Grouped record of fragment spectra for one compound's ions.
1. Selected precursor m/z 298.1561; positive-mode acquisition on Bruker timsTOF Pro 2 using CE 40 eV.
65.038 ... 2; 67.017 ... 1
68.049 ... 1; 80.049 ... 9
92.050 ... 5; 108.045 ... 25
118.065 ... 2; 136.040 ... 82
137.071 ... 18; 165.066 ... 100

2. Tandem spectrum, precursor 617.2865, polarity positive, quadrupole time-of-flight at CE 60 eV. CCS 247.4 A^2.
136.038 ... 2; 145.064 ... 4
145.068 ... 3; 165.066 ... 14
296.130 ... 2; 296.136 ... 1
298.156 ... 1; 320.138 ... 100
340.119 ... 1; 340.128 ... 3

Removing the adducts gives 297.1488 from 298.1561 as [M+H]+, 297.1486 from 617.2865 as [2M+Na]+.
Q: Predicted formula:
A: C17H19N3O2
Q: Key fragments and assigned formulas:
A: from the [2M+Na]+ precursor, 320.138 C17H19N3NaO2+; 165.066 C8H9N2O2+; 145.064 C10H9O+
Q: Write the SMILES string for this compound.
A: Cc1nn(C)c(=O)c(C(=O)N2CC(C)c3ccccc32)c1C
